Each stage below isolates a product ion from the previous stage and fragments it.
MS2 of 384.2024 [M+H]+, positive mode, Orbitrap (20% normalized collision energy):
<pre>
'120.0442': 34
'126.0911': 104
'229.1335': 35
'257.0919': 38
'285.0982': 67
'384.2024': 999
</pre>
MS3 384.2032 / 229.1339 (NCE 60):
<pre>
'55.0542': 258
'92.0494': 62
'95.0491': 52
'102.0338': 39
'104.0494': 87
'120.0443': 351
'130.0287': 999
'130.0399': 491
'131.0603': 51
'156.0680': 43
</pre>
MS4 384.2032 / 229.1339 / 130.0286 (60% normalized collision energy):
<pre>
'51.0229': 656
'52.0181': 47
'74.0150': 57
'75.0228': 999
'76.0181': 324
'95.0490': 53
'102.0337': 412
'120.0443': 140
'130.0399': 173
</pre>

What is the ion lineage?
C20H26N5O3+, minus C6H9N3O2 gives C14H17N2O+, minus C6H13N gives C8H4NO+
{"formula": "C20H25N5O3", "smiles": "O=C(Nc1ccc(C(=O)N2CCCCCC2)cc1)c1cn(C2CCOC2)nn1"}
